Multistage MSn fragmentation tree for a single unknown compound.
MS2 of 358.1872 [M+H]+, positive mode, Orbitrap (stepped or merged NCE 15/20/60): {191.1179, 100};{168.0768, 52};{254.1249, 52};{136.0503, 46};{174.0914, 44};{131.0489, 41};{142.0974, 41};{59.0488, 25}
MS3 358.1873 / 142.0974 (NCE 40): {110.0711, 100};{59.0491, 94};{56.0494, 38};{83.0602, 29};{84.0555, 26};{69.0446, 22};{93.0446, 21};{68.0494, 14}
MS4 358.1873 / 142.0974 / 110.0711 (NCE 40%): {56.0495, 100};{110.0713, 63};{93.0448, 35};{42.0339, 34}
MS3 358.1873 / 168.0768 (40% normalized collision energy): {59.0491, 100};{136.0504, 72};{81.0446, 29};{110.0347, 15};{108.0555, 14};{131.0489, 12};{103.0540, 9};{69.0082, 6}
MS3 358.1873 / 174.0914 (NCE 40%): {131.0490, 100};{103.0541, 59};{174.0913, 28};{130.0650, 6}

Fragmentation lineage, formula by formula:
C18H24N5O3+, minus C12H12N2O2 gives C6H12N3O+, minus CH4O gives C5H8N3+
C18H24N5O3+, minus C11H14N2O gives C7H10N3O2+
C18H24N5O3+, minus C7H12N4O2 gives C11H12NO+
Formula	C18H23N5O3
Smiles	COCCn1ccc(NC(=O)N2CCNC(=O)CC2c2ccccc2)n1
